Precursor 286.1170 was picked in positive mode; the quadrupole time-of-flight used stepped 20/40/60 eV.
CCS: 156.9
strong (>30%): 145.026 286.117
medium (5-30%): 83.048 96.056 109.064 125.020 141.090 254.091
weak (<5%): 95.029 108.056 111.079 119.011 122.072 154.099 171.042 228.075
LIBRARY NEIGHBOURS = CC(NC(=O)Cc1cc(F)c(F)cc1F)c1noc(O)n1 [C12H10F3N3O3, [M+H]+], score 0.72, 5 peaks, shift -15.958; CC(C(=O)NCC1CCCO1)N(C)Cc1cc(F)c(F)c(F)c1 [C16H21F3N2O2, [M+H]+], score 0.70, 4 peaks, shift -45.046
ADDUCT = [M+H]+
CANDIDATE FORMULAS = C11H19F3NO2P (-2.9 ppm), C13H14F3N3O (+2.9 ppm), C15H15N3O3 (-5.7 ppm), C7H17ClFN7O2 (-6.7 ppm), C16H13F2N3 (+6.9 ppm); 29 CHNOPSFCl formulas within 10 ppm
FORMULA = C13H14F3N3O
FRAGMENTS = 254.091 C12H11F3N3+; 145.026 C7H4F3+; 96.056 C4H6N3+
SMILES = COCCn1ccc(NCc2cc(F)c(F)c(F)c2)n1
